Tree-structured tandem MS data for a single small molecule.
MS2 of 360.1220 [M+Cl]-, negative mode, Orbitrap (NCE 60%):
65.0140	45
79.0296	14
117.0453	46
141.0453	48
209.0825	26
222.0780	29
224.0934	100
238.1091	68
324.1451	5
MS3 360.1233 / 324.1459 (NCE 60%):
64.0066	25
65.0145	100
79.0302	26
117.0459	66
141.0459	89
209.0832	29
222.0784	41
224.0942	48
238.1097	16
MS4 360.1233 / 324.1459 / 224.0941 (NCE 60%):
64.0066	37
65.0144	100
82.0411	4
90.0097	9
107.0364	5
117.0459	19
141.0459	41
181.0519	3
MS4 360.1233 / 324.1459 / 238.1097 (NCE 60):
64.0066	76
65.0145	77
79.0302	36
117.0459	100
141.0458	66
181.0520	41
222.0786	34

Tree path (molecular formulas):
C17H19ClN5O2-, minus ClH gives C17H18N5O2-, minus C5H8O2 gives C12H10N5-
C17H19ClN5O2-, minus ClH gives C17H18N5O2-, minus C4H6O2 gives C13H12N5-
1. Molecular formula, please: C17H19N5O2
2. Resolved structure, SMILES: Cc1nc(NCC2(O)CCOC2)c2cnn(-c3ccccc3)c2n1
